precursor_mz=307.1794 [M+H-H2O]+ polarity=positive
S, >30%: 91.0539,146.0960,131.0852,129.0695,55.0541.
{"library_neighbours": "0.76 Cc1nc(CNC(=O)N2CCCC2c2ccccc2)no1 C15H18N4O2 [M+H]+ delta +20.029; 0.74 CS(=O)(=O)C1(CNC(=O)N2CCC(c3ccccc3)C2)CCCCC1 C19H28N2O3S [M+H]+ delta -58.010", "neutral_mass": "324.1838", "formula": "C20H24N2O2", "diagnostic_ions": "91.0539 = benzyl/tropylium", "groups": "alcohol, urea, benzene ring, pyrrolidine", "smiles": "CC(O)c1ccc(CNC(=O)N2CCC(c3ccccc3)C2)cc1", "instrument": "Orbitrap ID-X", "collision_energy": "NCE 60"}
